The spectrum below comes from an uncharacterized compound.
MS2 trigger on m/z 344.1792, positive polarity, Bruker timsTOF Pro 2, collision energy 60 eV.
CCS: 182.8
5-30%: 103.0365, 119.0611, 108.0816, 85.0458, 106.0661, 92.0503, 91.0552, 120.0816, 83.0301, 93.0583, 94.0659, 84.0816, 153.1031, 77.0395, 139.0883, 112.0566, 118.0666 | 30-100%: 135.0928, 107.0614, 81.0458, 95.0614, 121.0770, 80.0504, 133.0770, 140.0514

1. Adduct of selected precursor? [M+H]+
2. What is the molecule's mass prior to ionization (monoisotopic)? 343.1707
3. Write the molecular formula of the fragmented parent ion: C16H24F2N3O3+
4. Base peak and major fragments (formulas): 103.0365 C5H5F2+; 85.0458 C5H6F+; 84.0816 C5H10N+
5. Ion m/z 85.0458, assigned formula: C5H6F+
6. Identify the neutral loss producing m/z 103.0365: C11H19N3O3
7. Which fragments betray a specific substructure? 84.0816 = tetrahydropyridinium (piperidine type)
8. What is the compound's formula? C16H23F2N3O3
9. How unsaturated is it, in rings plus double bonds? 6
10. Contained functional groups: amide, alcohol, piperidine, pyrazole
11. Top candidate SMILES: O=C(N1CCC(c2ccnn2CCO)CC1)C(F)(F)C1(O)CCC1
